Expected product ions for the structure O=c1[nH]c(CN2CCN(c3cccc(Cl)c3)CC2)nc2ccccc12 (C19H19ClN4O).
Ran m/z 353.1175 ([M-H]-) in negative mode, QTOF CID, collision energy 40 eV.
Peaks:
353.1174; 438 / 214.0985; 545 / 200.0841; 317 / 198.0671; 105 / 186.0719; 33 / 186.0673; 84 / 184.0514; 419 / 171.0543; 27 / 158.0489; 1000 / 145.0415; 100 / 144.0311; 33 / 126.0110; 360
Collision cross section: 192.4
